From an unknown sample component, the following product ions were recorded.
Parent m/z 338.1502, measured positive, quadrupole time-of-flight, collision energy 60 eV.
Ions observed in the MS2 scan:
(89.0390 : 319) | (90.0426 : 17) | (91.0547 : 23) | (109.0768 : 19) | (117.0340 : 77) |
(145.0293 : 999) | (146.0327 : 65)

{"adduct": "[M+H]+", "fragments": "145.0293 C9H5O2+, 117.0340 C8H5O+, 89.0390 C7H5+", "formula": "C19H19N3O3", "smiles": "O=C(NC1(c2noc(C3CC3)n2)CCCC1)c1coc2ccccc12", "name": "N-[1-(5-cyclopropyl-1,2,4-oxadiazol-3-yl)cyclopentyl]-1-benzofuran-3-carboxamide"}
